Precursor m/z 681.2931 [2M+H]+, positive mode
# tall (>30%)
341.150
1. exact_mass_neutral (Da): 340.1423
2. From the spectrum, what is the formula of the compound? C19H20N2O4
3. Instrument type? Bruker timsTOF Pro 2
4. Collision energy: 20 eV
5. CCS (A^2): 258.0
